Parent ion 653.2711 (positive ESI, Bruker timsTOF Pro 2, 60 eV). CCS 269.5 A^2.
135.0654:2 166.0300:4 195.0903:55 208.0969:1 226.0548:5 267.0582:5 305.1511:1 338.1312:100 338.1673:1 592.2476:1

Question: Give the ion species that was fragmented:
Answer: [2M+Na]+
Question: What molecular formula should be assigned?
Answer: C17H21N3OS
Question: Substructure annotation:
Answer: amide, thioether, benzene ring, pyrrolidine, imidazole
Question: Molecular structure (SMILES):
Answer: Cc1cc(C)cc(-n2ccnc2SCC(=O)N2CCCC2)c1
